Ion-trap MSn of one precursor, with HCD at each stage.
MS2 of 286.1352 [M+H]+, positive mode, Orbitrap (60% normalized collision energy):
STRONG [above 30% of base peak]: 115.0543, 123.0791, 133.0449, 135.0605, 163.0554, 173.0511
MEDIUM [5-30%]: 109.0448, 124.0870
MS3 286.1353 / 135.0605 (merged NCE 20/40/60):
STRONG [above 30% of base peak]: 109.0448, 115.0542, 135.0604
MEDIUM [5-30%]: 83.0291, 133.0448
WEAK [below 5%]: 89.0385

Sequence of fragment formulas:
C16H17FN3O+, minus C7H9N3O gives C9H8F+
Formula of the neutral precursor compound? C16H16FN3O
SMILES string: Cc1cc(CNC(=O)C2CC2c2ccc(F)cc2)ncn1
